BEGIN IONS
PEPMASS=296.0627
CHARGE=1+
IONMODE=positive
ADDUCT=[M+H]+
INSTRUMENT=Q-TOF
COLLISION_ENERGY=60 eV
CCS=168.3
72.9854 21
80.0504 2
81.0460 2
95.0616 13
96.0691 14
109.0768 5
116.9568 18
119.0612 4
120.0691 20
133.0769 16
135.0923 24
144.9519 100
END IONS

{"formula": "C13H14ClN3OS", "smiles": "Cc1cn2c(n1)CCC(NC(=O)c1ccc(Cl)s1)C2"}
